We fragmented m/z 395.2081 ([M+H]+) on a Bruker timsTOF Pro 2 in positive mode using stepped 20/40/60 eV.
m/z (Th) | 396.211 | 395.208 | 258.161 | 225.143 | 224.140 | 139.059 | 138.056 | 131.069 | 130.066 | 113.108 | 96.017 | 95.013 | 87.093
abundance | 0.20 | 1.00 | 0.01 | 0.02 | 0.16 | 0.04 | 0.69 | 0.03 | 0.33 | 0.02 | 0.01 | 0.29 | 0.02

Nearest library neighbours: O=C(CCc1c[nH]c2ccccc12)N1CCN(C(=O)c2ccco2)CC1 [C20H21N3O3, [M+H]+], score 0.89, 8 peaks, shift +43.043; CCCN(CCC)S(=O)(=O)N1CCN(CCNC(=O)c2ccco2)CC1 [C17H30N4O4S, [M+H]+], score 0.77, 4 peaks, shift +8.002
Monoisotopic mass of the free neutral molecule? 394.2005
Anyone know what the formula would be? C22H26N4O3
Major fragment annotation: 138.056 C7H8NO2+; 130.066 C9H8N+; 95.013 C5H3O2+
RDB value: 12
Structure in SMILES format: O=C(NCCN1CCN(C(=O)CCc2c[nH]c3ccccc23)CC1)c1ccco1
